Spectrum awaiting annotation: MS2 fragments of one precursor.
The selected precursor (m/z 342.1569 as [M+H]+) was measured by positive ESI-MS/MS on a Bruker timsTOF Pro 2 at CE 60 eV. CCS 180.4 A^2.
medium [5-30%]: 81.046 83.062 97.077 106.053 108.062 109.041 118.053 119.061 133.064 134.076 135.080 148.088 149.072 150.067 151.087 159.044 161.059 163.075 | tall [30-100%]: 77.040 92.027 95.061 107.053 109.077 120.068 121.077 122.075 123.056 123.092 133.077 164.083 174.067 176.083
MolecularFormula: C17H19N5O3. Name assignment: 3-(3-methoxyphenyl)-N-[(2S,3S)-2-(1-methyl-1H-imidazol-2-yl)oxolan-3-yl]-1,2,4-oxadiazol-5-amine. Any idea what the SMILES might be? COc1cccc(-c2noc(NC3CCOC3c3nccn3C)n2)c1.
